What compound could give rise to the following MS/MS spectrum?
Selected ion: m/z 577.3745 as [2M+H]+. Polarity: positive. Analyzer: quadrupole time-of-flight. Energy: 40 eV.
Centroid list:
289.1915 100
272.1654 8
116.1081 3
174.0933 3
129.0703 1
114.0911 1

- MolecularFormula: C17H24N2O2
- Molecular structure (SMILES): CC1CN(C(=O)Cc2cccc3c2CCNC3)C(C)CO1
